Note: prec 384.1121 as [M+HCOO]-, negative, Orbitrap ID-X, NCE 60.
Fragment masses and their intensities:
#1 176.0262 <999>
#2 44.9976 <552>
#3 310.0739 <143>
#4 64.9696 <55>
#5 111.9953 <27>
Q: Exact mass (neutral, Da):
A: 339.1138
Q: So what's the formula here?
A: C19H18ClN3O
Q: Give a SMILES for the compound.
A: c1(CNC(=O)c2cc(-c3ccc(Cl)cc3)cn2CC)cccnc1
Q: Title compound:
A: 4-(4-CHLOROPHENYL)-1-ETHYL-N-[(PYRIDIN-3-YL)METHYL]-1H-PYRROLE-2-CARBOXAMIDE
